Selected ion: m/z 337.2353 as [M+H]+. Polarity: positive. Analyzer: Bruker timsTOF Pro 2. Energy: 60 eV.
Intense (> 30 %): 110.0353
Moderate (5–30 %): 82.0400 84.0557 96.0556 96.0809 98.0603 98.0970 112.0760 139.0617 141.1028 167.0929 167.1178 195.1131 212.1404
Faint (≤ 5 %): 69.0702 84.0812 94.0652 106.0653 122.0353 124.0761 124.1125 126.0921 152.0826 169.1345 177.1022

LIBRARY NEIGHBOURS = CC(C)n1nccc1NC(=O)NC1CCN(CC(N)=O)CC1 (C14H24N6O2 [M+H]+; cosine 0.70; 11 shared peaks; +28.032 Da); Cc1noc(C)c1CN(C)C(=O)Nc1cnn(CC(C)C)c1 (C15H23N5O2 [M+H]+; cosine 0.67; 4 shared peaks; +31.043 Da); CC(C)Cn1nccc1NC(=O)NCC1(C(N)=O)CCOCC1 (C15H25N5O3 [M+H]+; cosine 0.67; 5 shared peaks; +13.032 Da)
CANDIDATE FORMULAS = C18H31F3O2 (+1.2 ppm), C16H28N6O2 (+1.9 ppm), C14H33N4O3P (-3.0 ppm), C21H30F2O (+4.6 ppm); 20 CHNOPSFCl formulas within 10 ppm
FORMULA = C16H28N6O2
FRAGMENTS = 195.1131 C10H15N2O2+; 141.1028 C7H13N2O+; 112.0760 C6H10NO+; 110.0353 C4H4N3O+; 84.0557 C3H6N3+
SMILES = C1CC(C(N)=O)CCN1CCCNC(=O)Nc1ccnn1C(C)C
